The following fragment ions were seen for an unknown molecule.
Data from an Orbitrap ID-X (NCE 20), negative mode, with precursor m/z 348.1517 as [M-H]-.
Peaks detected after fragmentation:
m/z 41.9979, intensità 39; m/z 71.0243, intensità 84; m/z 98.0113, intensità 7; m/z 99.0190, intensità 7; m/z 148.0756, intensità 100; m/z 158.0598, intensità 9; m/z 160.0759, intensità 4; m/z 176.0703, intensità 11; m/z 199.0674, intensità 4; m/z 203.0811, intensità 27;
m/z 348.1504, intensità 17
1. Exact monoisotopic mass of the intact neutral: 349.1602
2. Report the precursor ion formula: C18H20F2N3O2-
3. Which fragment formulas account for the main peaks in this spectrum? 203.0811 C11H11N2O2-, 160.0759 C10H10NO-, 148.0756 C9H10NO-, 71.0243 C2H3N2O-, 41.9979 CNO-
4. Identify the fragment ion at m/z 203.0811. C11H11N2O2-
5. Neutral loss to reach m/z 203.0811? C7H9F2N
6. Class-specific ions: 41.9979 = cyanate
7. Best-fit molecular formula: C18H21F2N3O2
8. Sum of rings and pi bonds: 9
9. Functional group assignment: amide, benzene ring
10. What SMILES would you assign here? O=C(CCc1ccccc1)NCc1nc(C2CCC(F)(F)CC2)no1
